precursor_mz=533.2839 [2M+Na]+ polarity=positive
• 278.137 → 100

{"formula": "C13H21NO4", "precursor_ion": "C26H42N2NaO8+", "fragments": "278.137 C13H21NNaO4+", "instrument": "Bruker timsTOF Pro 2", "collision_energy": "60 eV", "ccs": "216.2"}
